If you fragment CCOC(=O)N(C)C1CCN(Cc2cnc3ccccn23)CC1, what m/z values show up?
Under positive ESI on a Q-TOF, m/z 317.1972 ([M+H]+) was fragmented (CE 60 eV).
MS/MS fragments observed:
Intense (above 30% of base peak):
78.0340 [C5H4N+], 119.0609 [C7H7N2+], 128.0712 [C6H10NO2+], 131.0609 [C8H7N2+]
Moderate (5-30%):
84.0810 [C5H10N+], 96.0811 [C6H10N+]
Faint (below 5%):
86.0604 [C4H8NO+], 105.0447
Ion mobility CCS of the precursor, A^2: 181.5
